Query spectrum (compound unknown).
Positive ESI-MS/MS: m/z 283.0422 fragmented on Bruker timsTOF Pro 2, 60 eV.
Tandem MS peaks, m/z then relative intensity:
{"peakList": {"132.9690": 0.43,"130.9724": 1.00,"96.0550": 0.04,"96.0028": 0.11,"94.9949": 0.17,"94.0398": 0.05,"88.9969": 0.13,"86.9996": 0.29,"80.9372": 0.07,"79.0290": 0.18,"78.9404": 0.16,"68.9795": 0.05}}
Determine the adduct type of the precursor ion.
[M+H]+
What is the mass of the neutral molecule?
282.0342
Elemental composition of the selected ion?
C11H12ClN4OS+
Formula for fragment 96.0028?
C5H4S+
If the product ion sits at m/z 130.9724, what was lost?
C6H8N4O
Neutral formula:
C11H11ClN4OS
Best-matching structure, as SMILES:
CN(Cc1ccc(Cl)s1)C(=O)c1nccnc1N
